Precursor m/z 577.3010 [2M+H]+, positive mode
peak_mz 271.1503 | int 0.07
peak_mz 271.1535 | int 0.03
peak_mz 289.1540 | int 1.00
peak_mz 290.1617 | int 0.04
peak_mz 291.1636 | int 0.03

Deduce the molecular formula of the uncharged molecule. C16H20N2O3. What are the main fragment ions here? 289.1540 C16H21N2O3+. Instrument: Bruker timsTOF Pro 2. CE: 20 eV. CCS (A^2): 235.6.
